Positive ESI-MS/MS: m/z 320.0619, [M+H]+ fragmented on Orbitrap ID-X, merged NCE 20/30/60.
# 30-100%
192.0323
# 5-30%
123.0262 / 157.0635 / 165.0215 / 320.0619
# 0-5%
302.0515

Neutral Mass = 319.0546
Neutral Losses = H2O (water) to 302.0515
Formula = C15H14ClN3OS
Smiles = OC(CCNc1ncnc2ccc(Cl)cc12)c1ccsc1
